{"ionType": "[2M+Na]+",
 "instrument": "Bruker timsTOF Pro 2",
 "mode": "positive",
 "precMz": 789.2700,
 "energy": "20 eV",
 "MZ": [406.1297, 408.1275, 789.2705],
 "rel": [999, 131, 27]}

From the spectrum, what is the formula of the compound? C21H22ClN3O2
Identify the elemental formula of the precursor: C42H44Cl2N6NaO4+
